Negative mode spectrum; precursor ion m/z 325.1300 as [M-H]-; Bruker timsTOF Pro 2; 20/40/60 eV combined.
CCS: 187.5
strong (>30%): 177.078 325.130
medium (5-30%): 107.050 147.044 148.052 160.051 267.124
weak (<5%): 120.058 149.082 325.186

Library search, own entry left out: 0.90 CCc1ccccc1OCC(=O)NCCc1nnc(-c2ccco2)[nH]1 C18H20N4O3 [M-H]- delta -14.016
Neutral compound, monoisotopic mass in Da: 326.1379
Candidate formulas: C9H19F5N4O3 (-1.4 ppm), C17H18N4O3 (-1.9 ppm), C16H22O7 (+2.2 ppm), C17H21ClF2N2 (+3.5 ppm), C13H14N10O (+6.4 ppm); 47 CHNOPSFCl formulas within 10 ppm
What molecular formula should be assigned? C17H18N4O3
What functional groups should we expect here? amide, benzene ring, furan
Identify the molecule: N-{2-[5-(furan-2-yl)-4H-1,2,4-triazol-3-yl]ethyl}-2-(4-methylphenoxy)acetamide
Candidate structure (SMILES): Cc1ccc(OCC(=O)NCCc2nnc(-c3ccco3)[nH]2)cc1
